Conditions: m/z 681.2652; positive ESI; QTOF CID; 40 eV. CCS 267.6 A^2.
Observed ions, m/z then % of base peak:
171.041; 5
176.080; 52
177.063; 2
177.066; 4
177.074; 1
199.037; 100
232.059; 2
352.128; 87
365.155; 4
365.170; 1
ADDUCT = [2M+Na]+
NEUTRAL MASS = 329.1376
FORMULA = C17H19N3O4
PRECURSOR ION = C34H38N6NaO8+
SMILES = C(=O)(O)C(NC(=O)c1cc(CCC)n[nH]1)c1ccc2c(c1)CCO2
